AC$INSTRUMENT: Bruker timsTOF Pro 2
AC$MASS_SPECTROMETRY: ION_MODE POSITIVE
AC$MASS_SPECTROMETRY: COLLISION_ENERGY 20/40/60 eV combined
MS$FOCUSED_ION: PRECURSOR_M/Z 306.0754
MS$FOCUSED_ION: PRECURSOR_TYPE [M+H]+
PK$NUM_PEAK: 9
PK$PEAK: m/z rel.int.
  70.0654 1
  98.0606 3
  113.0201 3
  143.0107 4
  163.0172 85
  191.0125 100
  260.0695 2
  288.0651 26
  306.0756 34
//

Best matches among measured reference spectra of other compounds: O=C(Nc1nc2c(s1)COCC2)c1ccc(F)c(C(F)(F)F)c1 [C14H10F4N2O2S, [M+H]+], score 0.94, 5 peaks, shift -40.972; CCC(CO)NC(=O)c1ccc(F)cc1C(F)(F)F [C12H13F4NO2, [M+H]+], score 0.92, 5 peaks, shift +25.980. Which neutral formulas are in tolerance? C13H11F4NO3 (+2.0 ppm), C18H11NO4 (-2.2 ppm), C6H17ClFN7S2 (+7.2 ppm), C12H13F2NO6 (-9.7 ppm); 61 CHNOPSFCl formulas within 10 ppm. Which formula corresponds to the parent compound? C13H11F4NO3. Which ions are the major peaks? 288.0651 C13H10F4NO2+, 143.0107 C7H2F3+. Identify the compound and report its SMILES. C1(C(=O)O)CCN(C(=O)c2cc(F)cc(C(F)(F)F)c2)C1.
